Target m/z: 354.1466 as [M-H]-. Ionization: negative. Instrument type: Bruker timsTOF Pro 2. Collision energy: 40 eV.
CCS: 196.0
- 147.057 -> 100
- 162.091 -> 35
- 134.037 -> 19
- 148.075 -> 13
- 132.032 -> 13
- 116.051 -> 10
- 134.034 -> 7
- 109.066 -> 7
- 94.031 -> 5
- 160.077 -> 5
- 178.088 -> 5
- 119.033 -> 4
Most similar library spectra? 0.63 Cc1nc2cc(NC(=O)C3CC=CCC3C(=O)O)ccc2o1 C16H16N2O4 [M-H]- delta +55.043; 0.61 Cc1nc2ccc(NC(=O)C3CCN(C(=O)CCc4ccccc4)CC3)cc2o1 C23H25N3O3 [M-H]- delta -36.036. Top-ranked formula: C19H21N3O4. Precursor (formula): C19H20N3O4-. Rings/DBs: 11. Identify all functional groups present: amide; methoxy; benzene ring; alkyne. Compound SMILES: C#CC(NC(=O)Cc1nnc(-c2ccccc2OC)o1)C1CCOCC1.
